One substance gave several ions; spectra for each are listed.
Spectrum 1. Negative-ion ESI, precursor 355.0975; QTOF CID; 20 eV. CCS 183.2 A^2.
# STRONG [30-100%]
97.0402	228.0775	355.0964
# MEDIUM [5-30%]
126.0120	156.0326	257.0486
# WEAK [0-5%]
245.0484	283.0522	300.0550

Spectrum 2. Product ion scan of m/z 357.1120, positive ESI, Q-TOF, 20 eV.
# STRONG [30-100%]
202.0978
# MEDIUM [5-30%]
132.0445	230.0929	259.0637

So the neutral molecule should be 356.1048 from 355.0975 as [M-H]-; 356.1047 from 357.1120 as [M+H]+.
formula: C18H17ClN4O2
fragments: from the [M+H]+ precursor, 259.0637 C14H12ClN2O+, 230.0929 C12H12N3O2+, 202.0978 C11H12N3O+, 132.0445 C8H6NO+
smiles: CCc1nnc(CNc2ccccc2C(=O)Nc2ccc(Cl)cc2)o1
